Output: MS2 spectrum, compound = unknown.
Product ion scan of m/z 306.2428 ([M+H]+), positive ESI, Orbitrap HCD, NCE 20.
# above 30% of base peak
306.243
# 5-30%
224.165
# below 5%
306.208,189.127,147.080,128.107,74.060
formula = C19H31NO2
groups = alcohol; secondary amine; benzene ring
smiles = Cc1ccc(C(C)C)c(OCC(O)CNC2CCCCC2)c1
